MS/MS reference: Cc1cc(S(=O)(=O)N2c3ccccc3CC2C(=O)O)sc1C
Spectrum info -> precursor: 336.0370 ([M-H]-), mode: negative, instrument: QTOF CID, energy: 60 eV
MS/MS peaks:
111.028 100 C6H7S-
96.004 12 C5H4S-
70.997 15
CCS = 176.8
